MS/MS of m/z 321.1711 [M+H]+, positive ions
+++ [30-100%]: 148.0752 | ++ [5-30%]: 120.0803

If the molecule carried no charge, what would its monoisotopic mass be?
320.1637
What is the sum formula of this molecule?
C19H20N4O
Top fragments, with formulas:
148.0752 C9H10NO+; 120.0803 C8H10N+
Annotation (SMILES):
CN(C)c1ccc(C(=O)Nc2ccc(Cn3ccnc3)cc2)cc1
Which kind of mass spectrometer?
Orbitrap ID-X
CE:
NCE 60
